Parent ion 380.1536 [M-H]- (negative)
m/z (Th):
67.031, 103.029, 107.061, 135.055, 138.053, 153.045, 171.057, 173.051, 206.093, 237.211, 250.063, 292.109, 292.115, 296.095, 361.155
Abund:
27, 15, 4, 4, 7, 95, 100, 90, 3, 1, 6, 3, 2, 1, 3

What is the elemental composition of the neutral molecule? C20H20FN5O2. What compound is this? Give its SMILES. O=C(NC1CC(Cn2ccnc2)CC1O)c1ccc(-c2cncnc2)cc1F. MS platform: Bruker timsTOF Pro 2. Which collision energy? 40 eV. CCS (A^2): 208.6.
